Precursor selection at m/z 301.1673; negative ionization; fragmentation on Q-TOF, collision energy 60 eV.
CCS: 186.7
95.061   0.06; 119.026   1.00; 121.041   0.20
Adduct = [M-H]-
Formula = C16H22N4O2
Fragments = 121.041 C6H5N2O-; 119.026 C6H3N2O-; 95.061 C5H7N2-
Groups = amide; pyridine; pyrazole
Smiles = Cc1cc(C(=O)NCc2ccc(OC(C)(C)C)nc2)n(C)n1
